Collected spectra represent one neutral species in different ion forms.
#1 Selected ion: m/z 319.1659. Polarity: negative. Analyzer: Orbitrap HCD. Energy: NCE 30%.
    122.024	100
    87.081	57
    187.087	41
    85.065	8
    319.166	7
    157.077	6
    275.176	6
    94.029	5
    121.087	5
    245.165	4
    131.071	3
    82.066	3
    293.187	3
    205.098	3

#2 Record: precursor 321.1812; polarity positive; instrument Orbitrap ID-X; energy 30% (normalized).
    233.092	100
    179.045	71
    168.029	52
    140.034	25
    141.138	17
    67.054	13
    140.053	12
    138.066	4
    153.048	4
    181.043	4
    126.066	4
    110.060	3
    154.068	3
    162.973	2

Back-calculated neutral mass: 320.1732 from 319.1659 as [M-H]-, 320.1739 from 321.1812 as [M+H]+.
So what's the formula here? C17H24N2O4. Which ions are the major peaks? from the [M+H]+ precursor, 233.092 C12H13N2O3+; 179.045 C8H7N2O3+; 110.060 C6H8NO+; 67.054 C5H7+. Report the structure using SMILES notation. CC(C)CCOC1CCN(C(=O)c2ccc(C(=O)O)cn2)CC1.
